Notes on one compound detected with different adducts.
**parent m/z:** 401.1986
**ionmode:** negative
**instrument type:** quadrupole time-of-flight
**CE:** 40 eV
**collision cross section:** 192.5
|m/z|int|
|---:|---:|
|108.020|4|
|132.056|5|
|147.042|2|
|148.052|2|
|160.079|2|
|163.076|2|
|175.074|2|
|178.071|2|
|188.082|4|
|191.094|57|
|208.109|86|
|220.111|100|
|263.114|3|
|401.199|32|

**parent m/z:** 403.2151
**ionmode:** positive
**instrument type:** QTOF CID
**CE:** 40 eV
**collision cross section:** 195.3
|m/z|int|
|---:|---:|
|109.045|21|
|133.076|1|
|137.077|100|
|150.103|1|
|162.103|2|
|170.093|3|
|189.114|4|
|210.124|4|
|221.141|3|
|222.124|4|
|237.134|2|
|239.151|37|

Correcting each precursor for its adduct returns 402.2059 from 401.1986 as [M-H]-, 402.2078 from 403.2151 as [M+H]+.
Question: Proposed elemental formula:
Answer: C21H27FN4O3
Question: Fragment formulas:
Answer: from the [M+H]+ precursor, 137.077 C9H10F+, 109.045 C7H6F+
Question: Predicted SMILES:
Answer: [nH]1cc(NC(=O)COC)c(C2CCCN(C(=O)C(C)(C)c3ccc(F)cc3)C2)n1
